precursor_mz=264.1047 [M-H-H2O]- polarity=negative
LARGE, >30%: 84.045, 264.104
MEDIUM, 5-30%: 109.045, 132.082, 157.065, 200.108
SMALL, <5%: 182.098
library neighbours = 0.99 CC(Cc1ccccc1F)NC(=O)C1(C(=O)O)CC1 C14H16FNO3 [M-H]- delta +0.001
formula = C14H21NO3S
smiles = S(=O)(=O)(Cc1ccccc1)N(C)CC1(O)CCCC1
instrument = Bruker timsTOF Pro 2
collision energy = 20 eV
ccs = 162.7
